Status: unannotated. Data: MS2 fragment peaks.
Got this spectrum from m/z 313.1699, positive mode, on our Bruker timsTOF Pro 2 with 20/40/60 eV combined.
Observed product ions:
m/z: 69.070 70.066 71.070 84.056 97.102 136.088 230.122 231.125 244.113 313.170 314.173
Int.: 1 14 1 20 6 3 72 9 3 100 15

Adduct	[M+H]+
Formula	C14H24N4O2S
Smiles	Cn1cnnc1C1CCCN1S(=O)(=O)CCC1CCCC1
